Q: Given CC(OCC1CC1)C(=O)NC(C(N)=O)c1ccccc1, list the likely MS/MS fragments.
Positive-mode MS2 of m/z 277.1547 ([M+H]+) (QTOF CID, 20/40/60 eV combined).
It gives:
79.0541 (14, C6H7+), 81.0710 (4, C6H9+), 106.0653 (100, C7H8N+), 134.0605 (9, C8H8NO+), 160.1121 (8, C11H14N+), 178.0867 (54, C10H12NO2+), 206.0829 (4, C11H12NO3+), 232.1336 (11, C14H18NO2+)
